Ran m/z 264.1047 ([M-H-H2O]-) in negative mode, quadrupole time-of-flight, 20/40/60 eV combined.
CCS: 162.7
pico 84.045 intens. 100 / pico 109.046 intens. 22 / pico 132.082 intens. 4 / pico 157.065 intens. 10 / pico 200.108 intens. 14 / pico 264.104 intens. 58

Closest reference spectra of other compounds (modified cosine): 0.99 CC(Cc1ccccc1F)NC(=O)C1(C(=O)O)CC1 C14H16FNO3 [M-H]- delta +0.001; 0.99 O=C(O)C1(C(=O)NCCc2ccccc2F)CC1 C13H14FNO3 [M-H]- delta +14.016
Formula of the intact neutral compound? C14H21NO3S
How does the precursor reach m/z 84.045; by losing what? C10H12OS
What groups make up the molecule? alcohol; sulfonamide; benzene ring
Identify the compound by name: N-[(1-hydroxycyclopentyl)methyl]-N-methyl-1-phenylmethanesulfonamide
Assigned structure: CN(CC1(O)CCCC1)S(=O)(=O)Cc1ccccc1
